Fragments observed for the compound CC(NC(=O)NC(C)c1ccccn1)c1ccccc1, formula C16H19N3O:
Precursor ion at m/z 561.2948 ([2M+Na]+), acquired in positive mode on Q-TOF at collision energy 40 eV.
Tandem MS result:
strong (>30%): 145.074 292.142
medium (5-30%): 171.053
weak (<5%): 170.059
CCS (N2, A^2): 239.6
